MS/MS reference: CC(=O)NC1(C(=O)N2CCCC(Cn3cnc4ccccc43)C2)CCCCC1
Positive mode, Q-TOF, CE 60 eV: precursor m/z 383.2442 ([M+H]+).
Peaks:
mz = [81.0711,98.0974,119.0613,133.0770,140.1080]
intensity = [5.0,100.0,3.7,10.1,3.1]
